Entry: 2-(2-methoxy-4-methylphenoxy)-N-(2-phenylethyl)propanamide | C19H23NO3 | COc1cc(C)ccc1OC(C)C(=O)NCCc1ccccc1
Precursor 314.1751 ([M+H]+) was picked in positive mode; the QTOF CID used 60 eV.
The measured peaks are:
Big peaks, 30-100%: 77.0386 [C6H5+]; 78.0462 [C6H6+]; 79.0542 [C6H7+]; 91.0546 [C7H7+]; 103.0547 [C8H7+]; 104.0625 [C8H8+]; 105.0702 [C8H9+]. Mid-size peaks, 5-30%: 86.0600 [C4H8NO+]; 95.0492 [C6H7O+]; 107.0493 [C7H7O+]; 115.0545 [C9H7+]; 123.0445 [C7H7O2+]; 135.0445 [C8H7O2+]; 136.0521 [C8H8O2+]; 150.0679 [C9H10O2+]. Small peaks, 0-5%: 94.0418 [C6H6O+]; 105.0338 [C7H5O+]; 106.0417 [C7H6O+]; 116.0618 [C9H8+]; 138.0674 [C8H10O2+].
Collision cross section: 176.1
